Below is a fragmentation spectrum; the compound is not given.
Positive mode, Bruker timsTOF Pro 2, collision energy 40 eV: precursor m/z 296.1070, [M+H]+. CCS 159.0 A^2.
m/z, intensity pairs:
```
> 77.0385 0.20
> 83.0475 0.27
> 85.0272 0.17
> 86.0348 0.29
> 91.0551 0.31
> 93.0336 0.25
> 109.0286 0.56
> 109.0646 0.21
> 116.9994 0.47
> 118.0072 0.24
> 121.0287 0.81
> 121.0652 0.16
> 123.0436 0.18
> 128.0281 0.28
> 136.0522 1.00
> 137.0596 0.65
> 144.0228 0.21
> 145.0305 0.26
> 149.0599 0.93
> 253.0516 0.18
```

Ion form [M+H]+; neutral M computed as 296.1070 - 1.0073 = 295.0997.
Taking C13H17N3O3S from the 34 candidates at 10 ppm (+2.2 ppm error, RDBE 7).
Fragment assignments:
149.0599 C9H9O2+, loss of C4H9N3OS
137.0596 C8H9O2+, loss of C5H9N3OS
128.0281 C4H6N3S+, loss of C9H12O3
121.0287 C7H5O2+, loss of C6H13N3OS
109.0286 C6H5O2+, loss of C7H13N3OS
91.0551 C7H7+, loss of C6H11N3O3S
83.0475 C5H7O+, loss of C8H11N3O2S
Fragment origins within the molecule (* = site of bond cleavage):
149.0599 *COc1ccccc1OCC
137.0596 *Oc1ccccc1OCC
109.0286 *Oc1ccccc1O*
Pretty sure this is CCOc1ccccc1OCCn1cnnc1S(C)=O - formula checks out as C13H17N3O3S.
